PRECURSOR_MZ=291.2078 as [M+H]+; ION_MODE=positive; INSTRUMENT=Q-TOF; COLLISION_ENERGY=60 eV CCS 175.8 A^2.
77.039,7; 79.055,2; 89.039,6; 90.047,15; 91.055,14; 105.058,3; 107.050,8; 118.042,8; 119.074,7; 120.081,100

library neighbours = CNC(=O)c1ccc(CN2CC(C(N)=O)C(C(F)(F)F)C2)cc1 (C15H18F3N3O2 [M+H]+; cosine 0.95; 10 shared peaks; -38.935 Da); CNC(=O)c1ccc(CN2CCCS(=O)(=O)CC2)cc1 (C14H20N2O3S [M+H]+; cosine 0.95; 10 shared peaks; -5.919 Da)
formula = C17H26N2O2
diagnostic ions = 91.055 = benzyl/tropylium, 77.039 = phenyl
smiles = CNC(=O)c1ccc(CN(C(C)C)C2CCOCC2)cc1
